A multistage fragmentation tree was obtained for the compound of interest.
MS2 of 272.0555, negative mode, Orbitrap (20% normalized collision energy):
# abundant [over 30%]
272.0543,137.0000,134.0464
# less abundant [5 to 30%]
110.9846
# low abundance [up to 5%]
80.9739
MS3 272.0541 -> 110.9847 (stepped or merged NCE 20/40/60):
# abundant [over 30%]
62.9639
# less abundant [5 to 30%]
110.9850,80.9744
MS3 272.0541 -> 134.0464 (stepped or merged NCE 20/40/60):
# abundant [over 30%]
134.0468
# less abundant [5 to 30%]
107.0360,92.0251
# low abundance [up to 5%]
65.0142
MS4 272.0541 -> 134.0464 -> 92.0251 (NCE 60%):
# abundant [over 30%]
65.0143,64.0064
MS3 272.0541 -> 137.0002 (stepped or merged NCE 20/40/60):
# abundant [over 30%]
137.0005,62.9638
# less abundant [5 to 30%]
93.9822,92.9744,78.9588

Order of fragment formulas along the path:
C8H11N5O4P- -(C7H7N5)-> CH4O4P-
C8H11N5O4P- -(C5H5N5)-> C3H6O4P-
ADDUCT	[M-H]-
FORMULA	C8H12N5O4P
NAME	Adefovir
SMILES	P(=O)(O)(O)COCCn1cnc2c(N)ncnc21
